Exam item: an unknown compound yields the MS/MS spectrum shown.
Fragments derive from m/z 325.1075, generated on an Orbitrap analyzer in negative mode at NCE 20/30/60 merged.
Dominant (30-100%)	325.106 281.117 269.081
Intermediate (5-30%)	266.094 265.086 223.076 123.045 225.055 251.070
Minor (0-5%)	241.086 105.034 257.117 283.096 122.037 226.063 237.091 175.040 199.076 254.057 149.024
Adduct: [M-H]-
Formula: C19H18O5
Name: Unguinol
Smiles: C(C)=C(C)c1cc(O)c(C)c2c1Oc1cc(O)cc(C)c1C(=O)O2
